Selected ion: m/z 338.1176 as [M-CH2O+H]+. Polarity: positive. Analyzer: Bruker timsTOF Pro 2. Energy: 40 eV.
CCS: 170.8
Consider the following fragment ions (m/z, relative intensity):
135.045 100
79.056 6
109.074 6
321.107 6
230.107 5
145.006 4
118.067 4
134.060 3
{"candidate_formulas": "C16H21N3O5S (+1.9 ppm), C10H19F5N5O2P (+3.4 ppm), C17H14FN7O2 (+4.3 ppm); 100 CHNOPSFCl formulas within 10 ppm", "formula": "C16H21N3O5S", "fragments": "135.045 C8H7O2+; 109.074 C6H9N2+; 79.056 C6H7+", "groups": "carboxylic acid, methoxy, sulfonamide, benzene ring, pyrazole", "smiles": "c1(C)nn(CCOC)c(C)c1NS(=O)(=O)c1ccc(C(=O)O)cc1C"}
